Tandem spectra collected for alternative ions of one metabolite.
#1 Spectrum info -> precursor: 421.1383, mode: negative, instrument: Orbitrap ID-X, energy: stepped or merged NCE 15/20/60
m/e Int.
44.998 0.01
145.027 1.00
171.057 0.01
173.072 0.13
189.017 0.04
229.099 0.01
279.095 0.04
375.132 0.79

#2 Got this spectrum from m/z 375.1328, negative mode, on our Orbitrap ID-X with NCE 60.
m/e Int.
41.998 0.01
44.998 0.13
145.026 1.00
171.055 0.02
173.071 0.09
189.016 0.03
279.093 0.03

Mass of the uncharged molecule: 376.1401 from 421.1383 as [M+HCOO]-; 376.1401 from 375.1328 as [M-H]-.
{"formula": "C20H19F3N2O2", "smiles": "c1ccc(C(F)(F)F)c(C(=O)Nc2ccc3c(c2)N(C(=O)CC)CCC3)c1"}
